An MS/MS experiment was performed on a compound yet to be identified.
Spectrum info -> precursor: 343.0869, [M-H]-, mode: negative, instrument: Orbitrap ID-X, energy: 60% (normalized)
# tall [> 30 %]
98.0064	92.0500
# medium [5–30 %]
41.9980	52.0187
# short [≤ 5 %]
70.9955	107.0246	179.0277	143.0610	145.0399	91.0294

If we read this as [M-H]-, the neutral should be 343.0869 + 1.0073 = 344.0942 Da.
Mass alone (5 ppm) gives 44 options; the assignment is C16H16N4O3S, error -0.4 ppm, RDBE 11.
Annotated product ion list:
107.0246 C5H3N2O-, loss of C11H12N2O2S
98.0064 C4H4NS-, loss of C12H11N3O3
92.0500 C6H6N-, loss of C10H9N3O3S
52.0187 C3H2N-, loss of C13H13N3O3S
41.9980 CNO-, loss of C15H15N3O2S; cyanate
Interpreted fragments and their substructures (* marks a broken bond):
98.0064 *c1nc(C)cs1
92.0500 *N(*)c1ccccc1
Structure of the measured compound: 5-{[(4-methyl-1,3-thiazol-2-yl)methyl]carbamoyl}-1-phenyl-4,5-dihydro-1H-pyrazole-3-carboxylic acid, C16H16N4O3S, c1ccccc1N1N=C(C(=O)O)CC1C(=O)NCc1nc(C)cs1.
